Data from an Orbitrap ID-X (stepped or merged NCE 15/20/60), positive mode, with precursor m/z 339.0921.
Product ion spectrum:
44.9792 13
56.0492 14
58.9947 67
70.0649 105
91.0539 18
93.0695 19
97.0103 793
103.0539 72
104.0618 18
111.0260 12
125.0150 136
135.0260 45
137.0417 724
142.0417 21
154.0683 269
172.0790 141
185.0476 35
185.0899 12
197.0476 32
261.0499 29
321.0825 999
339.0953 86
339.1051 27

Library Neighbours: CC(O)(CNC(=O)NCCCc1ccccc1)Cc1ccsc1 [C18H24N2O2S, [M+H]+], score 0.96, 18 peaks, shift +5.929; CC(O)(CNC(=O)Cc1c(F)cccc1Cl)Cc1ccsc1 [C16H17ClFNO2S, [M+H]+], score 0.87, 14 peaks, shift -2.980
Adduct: [M+H]+
Formula: C16H19ClN2O2S
Diagnostic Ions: 125.0150 = chlorobenzyl
Smiles: CC(O)(CNC(=O)NCc1ccc(Cl)cc1)Cc1ccsc1
